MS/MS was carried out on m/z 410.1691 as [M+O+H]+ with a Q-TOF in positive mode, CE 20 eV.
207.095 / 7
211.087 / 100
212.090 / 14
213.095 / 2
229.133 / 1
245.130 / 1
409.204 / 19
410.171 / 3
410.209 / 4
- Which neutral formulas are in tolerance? C20H22F3N3O2 (+1.3 ppm), C12H21F2N9O4 (-3.9 ppm), C17H29ClFN3O2S (+4.1 ppm), C18H30F2NO2PS (-8.6 ppm), C20H28NO5P (-9.2 ppm); 98 CHNOPSFCl formulas within 10 ppm
- Formula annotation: C20H22F3N3O2
- Functional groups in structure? alcohol; tertiary amine; benzene ring; furan; pyrazole; trifluoromethyl
- Proposed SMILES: C1CCN(Cc2cn(C)nc2-c2cc3ccccc3o2)CCC1(O)C(F)(F)F
